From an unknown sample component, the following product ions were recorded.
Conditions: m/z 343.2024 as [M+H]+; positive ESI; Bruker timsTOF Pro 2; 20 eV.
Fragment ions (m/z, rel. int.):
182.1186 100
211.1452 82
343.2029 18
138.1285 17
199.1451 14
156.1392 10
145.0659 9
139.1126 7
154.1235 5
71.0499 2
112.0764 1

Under [M+H]+, neutral M equals 343.2024 - 1.0073 = 342.1951 Da.
Filtering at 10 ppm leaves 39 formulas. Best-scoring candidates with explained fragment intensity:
C17H27FN2O4 -1.1 ppm, 96%
C20H26N2O3 +2.3 ppm, 100%
C14H27N6O2P +5.3 ppm, 100%
C13H23FN8O2 +6.8 ppm, 100%
C17H30N2O3S -7.6 ppm, 96%
Equal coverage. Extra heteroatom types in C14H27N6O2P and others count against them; C20H26N2O3 stands (+2.3 ppm, RDBE 9).
Here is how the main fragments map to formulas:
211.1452 C11H19N2O2+, loss of C9H8O
199.1451 C10H19N2O2+, loss of C10H8O
182.1186 C10H16NO2+, loss of C10H11NO
156.1392 C9H18NO+, loss of C11H9NO2
138.1285 C9H16N+, loss of C11H11NO3
The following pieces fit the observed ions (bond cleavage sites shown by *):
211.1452 *CNC(=O)N1CC(C)(C)C1C1CCCO1
199.1451 *NC(=O)N1CC(C)(C)C1C1CCCO1
182.1186 *C(=O)N1CC(C)(C)C1C1CCCO1
156.1392 *N1CC(C)(C)C1C1CCCO1
This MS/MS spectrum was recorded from Cc1oc2ccccc2c1CNC(=O)N1CC(C)(C)C1C1CCCO1, which has the formula C20H26N2O3.
